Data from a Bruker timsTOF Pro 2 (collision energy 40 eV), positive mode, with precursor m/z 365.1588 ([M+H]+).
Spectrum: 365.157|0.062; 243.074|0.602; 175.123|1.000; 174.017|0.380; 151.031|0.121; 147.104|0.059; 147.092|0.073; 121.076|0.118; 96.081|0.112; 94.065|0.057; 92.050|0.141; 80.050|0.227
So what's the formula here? C18H19F3N4O. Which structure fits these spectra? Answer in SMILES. O=C(NC1CCN(Cc2ccncc2)CC1)c1cccnc1C(F)(F)F.
